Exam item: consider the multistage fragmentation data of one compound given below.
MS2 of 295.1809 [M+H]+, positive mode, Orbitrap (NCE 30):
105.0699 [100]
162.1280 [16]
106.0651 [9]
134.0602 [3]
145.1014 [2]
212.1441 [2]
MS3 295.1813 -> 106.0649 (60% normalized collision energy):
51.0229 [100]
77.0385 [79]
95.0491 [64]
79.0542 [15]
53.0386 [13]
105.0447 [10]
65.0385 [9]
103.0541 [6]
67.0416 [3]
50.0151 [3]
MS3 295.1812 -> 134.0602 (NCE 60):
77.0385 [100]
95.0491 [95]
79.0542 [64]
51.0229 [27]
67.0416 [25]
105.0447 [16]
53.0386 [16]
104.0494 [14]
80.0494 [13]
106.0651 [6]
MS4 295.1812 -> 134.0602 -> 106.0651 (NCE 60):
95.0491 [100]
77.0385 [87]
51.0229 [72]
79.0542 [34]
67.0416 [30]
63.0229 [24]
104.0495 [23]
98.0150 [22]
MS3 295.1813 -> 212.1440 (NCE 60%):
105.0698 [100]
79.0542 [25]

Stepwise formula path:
C19H23N2O+ -(C12H15NO)-> C7H8N+
C19H23N2O+ -(C11H15N)-> C8H8NO+ -(CO)-> C7H8N+
Elemental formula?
C19H22N2O
Proposed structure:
c1cccc(C)c1CN(C(=O)c1[nH]ccc1C1CC1)C1CC1
